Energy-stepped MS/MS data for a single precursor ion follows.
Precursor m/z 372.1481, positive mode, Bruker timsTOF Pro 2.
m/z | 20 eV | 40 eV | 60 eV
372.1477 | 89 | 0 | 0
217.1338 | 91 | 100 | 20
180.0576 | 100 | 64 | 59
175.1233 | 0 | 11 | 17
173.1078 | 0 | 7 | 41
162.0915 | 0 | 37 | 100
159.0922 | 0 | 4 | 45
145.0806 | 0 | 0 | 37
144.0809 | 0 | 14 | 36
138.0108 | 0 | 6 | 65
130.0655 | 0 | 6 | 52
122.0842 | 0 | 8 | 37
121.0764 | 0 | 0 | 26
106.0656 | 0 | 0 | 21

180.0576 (C10H11ClN+) is most intense at low collision energy but is overtaken by 162.0915 (C10H12NO+) at high collision energy.
1. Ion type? [M+H]+
2. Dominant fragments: 217.1338 C13H17N2O+, 180.0576 C10H11ClN+, 175.1233 C11H15N2+, 173.1078 C11H13N2+, 162.0915 C10H12NO+, 159.0922 C10H11N2+, 144.0809 C10H10N+, 138.0108 C7H5ClN+
3. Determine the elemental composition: C20H22ClN3O2
4. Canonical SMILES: CC(=O)N(C)c1cccc(NC2CCCN(c3ccccc3Cl)C2=O)c1
